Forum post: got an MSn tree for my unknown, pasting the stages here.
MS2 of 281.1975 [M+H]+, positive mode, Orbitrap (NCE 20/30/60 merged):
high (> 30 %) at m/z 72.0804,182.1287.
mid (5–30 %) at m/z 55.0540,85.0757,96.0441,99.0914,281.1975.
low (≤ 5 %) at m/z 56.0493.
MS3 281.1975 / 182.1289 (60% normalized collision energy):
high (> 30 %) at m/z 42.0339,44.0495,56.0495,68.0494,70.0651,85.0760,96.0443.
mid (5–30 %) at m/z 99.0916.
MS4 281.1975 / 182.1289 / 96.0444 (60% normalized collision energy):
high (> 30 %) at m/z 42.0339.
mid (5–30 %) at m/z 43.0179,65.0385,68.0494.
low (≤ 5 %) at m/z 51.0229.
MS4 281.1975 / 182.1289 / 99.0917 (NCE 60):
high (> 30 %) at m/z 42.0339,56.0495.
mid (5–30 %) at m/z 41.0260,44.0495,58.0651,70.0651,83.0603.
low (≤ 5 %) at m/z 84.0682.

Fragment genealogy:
C14H25N4O2+, minus C5H9NO gives C9H16N3O+, minus C4H10N2 gives C5H6NO+
C14H25N4O2+, minus C5H9NO gives C9H16N3O+, minus C4H5NO gives C5H11N2+
Formula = C14H24N4O2
Smiles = CC(C)C(N)C(=O)N1CCN(Cc2cc(C)no2)CC1
